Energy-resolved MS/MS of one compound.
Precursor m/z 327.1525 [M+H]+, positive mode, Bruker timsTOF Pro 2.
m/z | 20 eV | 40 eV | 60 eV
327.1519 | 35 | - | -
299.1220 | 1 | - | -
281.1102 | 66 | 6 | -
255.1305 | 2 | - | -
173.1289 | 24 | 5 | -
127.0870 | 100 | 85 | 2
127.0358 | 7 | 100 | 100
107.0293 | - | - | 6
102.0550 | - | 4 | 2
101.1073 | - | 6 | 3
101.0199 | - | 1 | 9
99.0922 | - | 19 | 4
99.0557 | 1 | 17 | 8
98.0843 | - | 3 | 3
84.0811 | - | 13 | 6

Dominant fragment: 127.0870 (C6H11N2O+) at low energy, 127.0358 (C7H5F2+) at high energy.
fragments: 281.1102 C14H15F2N2O2+; 173.1289 C8H17N2O2+; 127.0870 C6H11N2O+; 127.0358 C7H5F2+; 99.0922 C5H11N2+; 99.0557 C4H7N2O+; 84.0811 C5H10N+
formula: C16H20F2N2O3
smiles: CCOC(=O)N1CCCN(C(=O)Cc2cccc(F)c2F)CC1
